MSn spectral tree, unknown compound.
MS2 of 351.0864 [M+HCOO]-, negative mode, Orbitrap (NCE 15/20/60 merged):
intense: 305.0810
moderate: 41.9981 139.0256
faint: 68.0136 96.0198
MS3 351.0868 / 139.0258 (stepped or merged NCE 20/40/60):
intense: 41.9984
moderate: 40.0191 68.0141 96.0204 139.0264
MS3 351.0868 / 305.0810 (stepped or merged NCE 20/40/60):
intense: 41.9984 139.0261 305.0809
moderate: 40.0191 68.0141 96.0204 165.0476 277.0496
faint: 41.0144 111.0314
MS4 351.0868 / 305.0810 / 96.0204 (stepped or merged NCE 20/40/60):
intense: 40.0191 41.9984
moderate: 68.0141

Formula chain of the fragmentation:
C15H16ClN4O4-, minus C11H13ClO2 gives C4H3N4O2-
C15H16ClN4O4-, minus CH2O2 gives C14H14ClN4O2-, minus C11H12ClNO gives C3H2N3O-
1. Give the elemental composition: C14H15ClN4O2
2. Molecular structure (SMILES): O=C(NCc1n[nH]c(=O)[nH]1)C1(c2cccc(Cl)c2)CCC1
